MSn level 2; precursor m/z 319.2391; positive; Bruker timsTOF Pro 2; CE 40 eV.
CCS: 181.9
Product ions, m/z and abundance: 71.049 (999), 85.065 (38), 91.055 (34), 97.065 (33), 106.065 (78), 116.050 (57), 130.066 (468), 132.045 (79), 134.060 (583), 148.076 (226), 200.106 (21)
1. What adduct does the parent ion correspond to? [M+H]+
2. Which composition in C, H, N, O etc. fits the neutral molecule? C19H30N2O2
3. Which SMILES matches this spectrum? CCCN(C(=O)c1ccccc1NCCC1CCCO1)C(C)C
4. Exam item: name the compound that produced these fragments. 2-{[2-(oxolan-2-yl)ethyl]amino}-N-(propan-2-yl)-N-propylbenzamide
